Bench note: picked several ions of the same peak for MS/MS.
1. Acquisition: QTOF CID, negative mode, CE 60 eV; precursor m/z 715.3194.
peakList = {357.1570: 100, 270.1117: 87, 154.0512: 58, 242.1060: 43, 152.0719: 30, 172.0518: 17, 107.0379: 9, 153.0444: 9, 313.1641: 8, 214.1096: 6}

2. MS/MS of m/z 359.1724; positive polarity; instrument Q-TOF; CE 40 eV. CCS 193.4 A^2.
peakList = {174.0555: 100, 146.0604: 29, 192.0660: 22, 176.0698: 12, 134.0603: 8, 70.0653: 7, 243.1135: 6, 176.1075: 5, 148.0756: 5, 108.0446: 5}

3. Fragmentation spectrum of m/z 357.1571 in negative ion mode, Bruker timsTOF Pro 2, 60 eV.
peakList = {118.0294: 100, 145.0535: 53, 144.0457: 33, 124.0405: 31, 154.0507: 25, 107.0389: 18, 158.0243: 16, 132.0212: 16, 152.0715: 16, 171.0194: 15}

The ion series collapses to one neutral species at 358.1633 from 715.3194 as [2M-H]-, 358.1651 from 359.1724 as [M+H]+, 358.1644 from 357.1571 as [M-H]-.
1. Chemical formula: C18H22N4O4
2. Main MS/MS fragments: from the [M-H]- precursor, 145.0535 C7H5N4-; 132.0212 C6H2N3O-; 124.0405 C6H6NO2-; 107.0389 C4H3N4-
3. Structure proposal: Cc1c(C(=O)N2CCCC2C(=O)O)nnn1-c1ccc(OC(C)C)cc1
